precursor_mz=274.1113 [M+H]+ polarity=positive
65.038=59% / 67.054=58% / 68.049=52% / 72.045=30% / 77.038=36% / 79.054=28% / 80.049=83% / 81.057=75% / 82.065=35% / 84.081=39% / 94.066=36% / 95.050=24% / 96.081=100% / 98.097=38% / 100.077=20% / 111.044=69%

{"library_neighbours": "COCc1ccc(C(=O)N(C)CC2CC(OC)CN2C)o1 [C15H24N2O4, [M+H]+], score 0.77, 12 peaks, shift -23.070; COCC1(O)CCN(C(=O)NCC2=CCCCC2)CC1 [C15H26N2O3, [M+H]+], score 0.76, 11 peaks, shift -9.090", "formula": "C12H19NO4S", "groups": "alcohol; sulfonamide; pyrrolidine; furan", "smiles": "Cc1cc(S(=O)(=O)N2CC(C)C(CO)C2)c(C)o1", "instrument": "Bruker timsTOF Pro 2", "collision_energy": "60 eV", "ccs": "156.6"}
